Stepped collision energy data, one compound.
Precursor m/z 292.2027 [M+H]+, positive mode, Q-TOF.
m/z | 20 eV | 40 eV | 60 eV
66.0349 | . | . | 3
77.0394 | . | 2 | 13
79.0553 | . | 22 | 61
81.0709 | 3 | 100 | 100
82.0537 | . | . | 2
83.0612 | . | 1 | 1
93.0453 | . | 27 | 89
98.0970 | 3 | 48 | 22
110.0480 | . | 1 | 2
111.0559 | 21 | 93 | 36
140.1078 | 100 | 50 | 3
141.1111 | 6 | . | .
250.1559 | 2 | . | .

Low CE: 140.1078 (C8H14NO+) most intense. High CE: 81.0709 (C6H9+) most intense.
Q: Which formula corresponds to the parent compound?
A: C16H25N3O2
Q: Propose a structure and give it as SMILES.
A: CC(=O)NC1CCC(Nc2cccnc2OC(C)C)CC1
